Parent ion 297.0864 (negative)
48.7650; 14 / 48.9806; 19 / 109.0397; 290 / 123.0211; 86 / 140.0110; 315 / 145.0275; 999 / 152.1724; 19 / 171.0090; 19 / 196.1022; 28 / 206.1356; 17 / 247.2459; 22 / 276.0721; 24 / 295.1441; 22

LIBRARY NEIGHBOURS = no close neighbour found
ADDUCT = [M-H]-
CANDIDATE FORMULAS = C9H11FN8O3 (-0.5 ppm), C14H13F3N2O2 (+2.6 ppm), C8H16ClFN6O3 (-6.6 ppm); 44 CHNOPSFCl formulas within 10 ppm
FORMULA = C14H13F3N2O2
GROUPS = amide, benzene ring, trifluoromethyl
SMILES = Cc1noc(C)c1C(=O)NCc1ccc(C(F)(F)F)cc1
INSTRUMENT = Bruker timsTOF Pro 2
COLLISION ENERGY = 60 eV
CCS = 176.4
